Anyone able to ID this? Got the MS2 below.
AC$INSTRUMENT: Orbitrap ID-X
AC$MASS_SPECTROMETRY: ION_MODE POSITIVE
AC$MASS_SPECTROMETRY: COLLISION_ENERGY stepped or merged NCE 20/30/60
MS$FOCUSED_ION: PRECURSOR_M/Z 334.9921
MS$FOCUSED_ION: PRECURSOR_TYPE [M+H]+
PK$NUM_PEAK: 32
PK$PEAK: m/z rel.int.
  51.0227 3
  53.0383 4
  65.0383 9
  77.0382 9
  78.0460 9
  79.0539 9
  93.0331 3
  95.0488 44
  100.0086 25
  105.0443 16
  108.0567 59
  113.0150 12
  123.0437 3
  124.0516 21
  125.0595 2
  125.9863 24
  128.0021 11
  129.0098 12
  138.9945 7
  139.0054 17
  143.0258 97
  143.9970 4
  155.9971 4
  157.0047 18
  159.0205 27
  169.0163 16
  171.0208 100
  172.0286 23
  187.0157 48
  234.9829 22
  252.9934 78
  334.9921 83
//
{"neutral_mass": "333.9849", "precursor_ion": "C11H12ClN2O4S2+", "fragments": "171.0208 C8H8ClO2+, 159.0205 C7H8ClO2+, 143.0258 C7H8ClO+", "diagnostic_ions": "77.0382 = phenyl", "formula": "C11H11ClN2O4S2", "groups": "methoxy, sulfonamide, benzene ring, thiazole, aryl chloride", "smiles": "c1csc(NS(=O)(=O)c2cc(OC)c(Cl)cc2OC)n1", "name": "4-chloro-2,5-dimethoxy-N-(1,3-thiazol-2-yl)benzenesulfonamide"}
